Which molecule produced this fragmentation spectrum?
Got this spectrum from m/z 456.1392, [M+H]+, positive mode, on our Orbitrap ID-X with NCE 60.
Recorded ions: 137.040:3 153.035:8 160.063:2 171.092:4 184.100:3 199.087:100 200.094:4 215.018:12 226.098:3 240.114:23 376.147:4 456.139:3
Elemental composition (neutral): C23H22FN3O4S
Class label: Organoheterocyclic compounds > Benzoxazepines
Groups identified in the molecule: amide; aniline nitrogen; benzene ring; pyridine; aryl fluoride
Putative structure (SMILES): Cc1c(C(=O)N2CCOc3ccc(-c4ccc(N)nc4)cc3C2)ccc(S(C)(=O)=O)c1F
